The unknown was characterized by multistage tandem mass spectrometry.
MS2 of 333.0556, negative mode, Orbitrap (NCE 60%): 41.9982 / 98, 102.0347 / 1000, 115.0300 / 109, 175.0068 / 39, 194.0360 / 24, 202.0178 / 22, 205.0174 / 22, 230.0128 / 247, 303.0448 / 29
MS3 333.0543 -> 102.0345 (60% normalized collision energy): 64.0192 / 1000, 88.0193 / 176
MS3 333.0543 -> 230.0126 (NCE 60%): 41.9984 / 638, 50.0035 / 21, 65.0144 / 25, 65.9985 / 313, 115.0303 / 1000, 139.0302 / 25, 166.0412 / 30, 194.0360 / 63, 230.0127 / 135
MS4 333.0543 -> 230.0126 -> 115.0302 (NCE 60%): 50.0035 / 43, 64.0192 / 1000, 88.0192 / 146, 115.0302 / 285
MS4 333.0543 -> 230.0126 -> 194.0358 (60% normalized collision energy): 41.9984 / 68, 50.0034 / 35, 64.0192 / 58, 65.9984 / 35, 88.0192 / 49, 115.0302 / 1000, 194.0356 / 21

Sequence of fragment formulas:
C18H10ClN4O- -(C11H6ClN3O)-> C7H4N-
C18H10ClN4O- -(C7H5N)-> C11H5ClN3O- -(C4H2ClNO)-> C7H3N2-
C18H10ClN4O- -(C7H5N)-> C11H5ClN3O- -(ClH)-> C11H4N3O-
- Which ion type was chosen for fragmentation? [M-H]-
- So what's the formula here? C18H11ClN4O
- Top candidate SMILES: N#Cc1ccc(C(=O)Nc2cnc(-c3cccc(Cl)c3)nc2)cc1
- Name: N-[2-(3-chlorophenyl)pyrimidin-5-yl]-4-cyanobenzamide
